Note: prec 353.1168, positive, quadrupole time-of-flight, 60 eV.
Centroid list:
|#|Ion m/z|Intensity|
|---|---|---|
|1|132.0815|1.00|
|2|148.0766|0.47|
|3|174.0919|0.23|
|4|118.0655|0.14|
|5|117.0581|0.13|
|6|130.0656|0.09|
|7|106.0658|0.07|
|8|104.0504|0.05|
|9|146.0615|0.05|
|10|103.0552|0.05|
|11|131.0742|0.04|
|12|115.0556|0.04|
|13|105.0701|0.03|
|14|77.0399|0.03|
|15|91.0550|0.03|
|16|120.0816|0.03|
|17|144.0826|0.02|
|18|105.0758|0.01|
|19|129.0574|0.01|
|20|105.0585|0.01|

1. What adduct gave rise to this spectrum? [M+H]+
2. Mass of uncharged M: 352.1093
3. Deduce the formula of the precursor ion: C16H21N2O5S+
4. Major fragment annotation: 174.0919 C11H12NO+; 148.0766 C9H10NO+; 132.0815 C9H10N+; 118.0655 C8H8N+; 117.0581 C8H7N+
5. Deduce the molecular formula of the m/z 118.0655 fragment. C8H8N+
6. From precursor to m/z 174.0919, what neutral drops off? C5H9NO4S
7. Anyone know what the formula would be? C16H20N2O5S
8. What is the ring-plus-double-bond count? 8
9. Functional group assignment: carboxylic acid; amide; sulfonamide; benzene ring
10. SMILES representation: CC(=O)N1CCCc2cc(S(=O)(=O)NC3CC(C(=O)O)C3)ccc21
